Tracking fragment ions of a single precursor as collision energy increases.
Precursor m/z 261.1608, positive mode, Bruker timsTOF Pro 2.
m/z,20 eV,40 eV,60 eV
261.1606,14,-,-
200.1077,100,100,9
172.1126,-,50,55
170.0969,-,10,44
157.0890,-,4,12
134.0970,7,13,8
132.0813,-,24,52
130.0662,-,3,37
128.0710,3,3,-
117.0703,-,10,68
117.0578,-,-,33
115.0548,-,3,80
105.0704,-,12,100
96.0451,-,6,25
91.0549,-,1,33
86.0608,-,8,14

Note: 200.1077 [C13H14NO+] is the top peak at low CE, replaced by 105.0704 [C8H9+] once the energy is high.
Give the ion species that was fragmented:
[M+H]+
Formula:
C15H20N2O2
SMILES:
O=C(CC1CNCCO1)N1CCc2ccccc2C1
